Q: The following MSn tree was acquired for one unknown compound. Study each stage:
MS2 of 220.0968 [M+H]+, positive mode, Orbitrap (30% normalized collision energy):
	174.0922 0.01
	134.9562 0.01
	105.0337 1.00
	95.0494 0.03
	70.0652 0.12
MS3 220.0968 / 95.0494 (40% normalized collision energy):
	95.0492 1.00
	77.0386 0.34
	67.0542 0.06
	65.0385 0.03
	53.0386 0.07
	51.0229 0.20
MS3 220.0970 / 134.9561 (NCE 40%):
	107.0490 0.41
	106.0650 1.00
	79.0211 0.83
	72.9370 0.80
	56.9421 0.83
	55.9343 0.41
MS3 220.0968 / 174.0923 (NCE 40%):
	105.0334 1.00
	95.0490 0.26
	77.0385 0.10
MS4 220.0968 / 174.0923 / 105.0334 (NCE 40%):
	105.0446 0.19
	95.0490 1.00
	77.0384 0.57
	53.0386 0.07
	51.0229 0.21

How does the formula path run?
C12H14NO3+, minus CH2O2 gives C11H12NO+, minus C4H7N gives C7H5O+
{"formula": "C12H13NO3", "smiles": "O=C(O)C1CCCN1C(=O)c1ccccc1"}
